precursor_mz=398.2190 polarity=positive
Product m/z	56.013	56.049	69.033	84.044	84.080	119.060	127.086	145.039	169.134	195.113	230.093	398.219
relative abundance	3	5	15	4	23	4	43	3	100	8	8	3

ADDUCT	[M+H]+
CANDIDATE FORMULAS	C12H29FN9O3P (+0.6 ppm), C21H27N5O3 (+0.8 ppm), C18H28FN5O4 (-2.0 ppm), C16H36ClN5S2 (+4.2 ppm), C18H33F2NO4S (+4.8 ppm); 27 CHNOPSFCl formulas within 5 ppm
FORMULA	C21H27N5O3
FRAGMENTS	195.113 C10H15N2O2+, 169.134 C9H17N2O+, 127.086 C6H11N2O+, 84.080 C5H10N+, 69.033 C4H5O+
SMILES	CC(CNC(=O)N1CCC(NC(=O)C2CC2)CC1)c1nc(-c2ccccc2)no1
INSTRUMENT	Orbitrap ID-X
COLLISION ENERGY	NCE 20/30/60 merged
